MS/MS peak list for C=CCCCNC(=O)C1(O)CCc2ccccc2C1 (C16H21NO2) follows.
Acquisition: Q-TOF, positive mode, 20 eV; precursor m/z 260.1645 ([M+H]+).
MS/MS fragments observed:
DOMINANT, above 30% of base peak: 131.0862
INTERMEDIATE, 5-30%: 112.0764 129.0706 157.0655 242.1545 260.1651
MINOR, below 5%: 70.0664 86.0971 147.0810
CCS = 159.0
